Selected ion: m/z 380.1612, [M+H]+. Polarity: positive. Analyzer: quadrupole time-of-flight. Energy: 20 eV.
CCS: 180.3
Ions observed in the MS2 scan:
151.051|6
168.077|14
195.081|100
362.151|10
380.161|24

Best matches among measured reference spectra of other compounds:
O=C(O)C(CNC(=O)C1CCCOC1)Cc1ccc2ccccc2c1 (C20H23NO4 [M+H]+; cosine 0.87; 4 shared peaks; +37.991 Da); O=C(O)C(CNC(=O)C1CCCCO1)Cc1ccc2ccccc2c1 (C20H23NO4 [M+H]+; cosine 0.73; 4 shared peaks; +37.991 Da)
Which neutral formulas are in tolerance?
C21H21N3O4 (+1.9 ppm), C17H23FN5O2P (-9.0 ppm), C9H27ClFN9S2 (+9.5 ppm), C13H22FN5O7 (+9.5 ppm), C16H24ClF6N (+10.0 ppm); 93 CHNOPSFCl formulas within 10 ppm
What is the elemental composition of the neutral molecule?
C21H21N3O4
Determine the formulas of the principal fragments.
362.151 C21H20N3O3+, 195.081 C14H11O+, 168.077 C7H10N3O2+
Structure, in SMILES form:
CCn1nc(C(=O)NCC(Cc2ccc3ccccc3c2)C(=O)O)ccc1=O
